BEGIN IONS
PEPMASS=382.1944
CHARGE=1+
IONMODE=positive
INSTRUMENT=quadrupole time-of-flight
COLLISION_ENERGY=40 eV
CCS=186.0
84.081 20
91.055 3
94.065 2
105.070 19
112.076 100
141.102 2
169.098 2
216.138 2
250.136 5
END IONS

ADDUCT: [M+H]+
FORMULA: C19H25F2N3O3
SMILES: c1ccccc1CCC(=O)N1CCC(C(=O)NCC(=O)NCC(F)F)CC1
NAME: N-(2,2-difluoroethyl)-2-{[1-(3-phenylpropanoyl)piperidin-4-yl]formamido}acetamide
